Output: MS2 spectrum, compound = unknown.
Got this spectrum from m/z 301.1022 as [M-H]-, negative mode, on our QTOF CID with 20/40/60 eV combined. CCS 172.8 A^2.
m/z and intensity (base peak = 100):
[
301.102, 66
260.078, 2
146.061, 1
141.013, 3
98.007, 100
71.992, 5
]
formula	C16H18N2O2S
groups	amide; benzene ring
smiles	c1(C2OCCC2CNC(=O)c2csnc2C)ccccc1
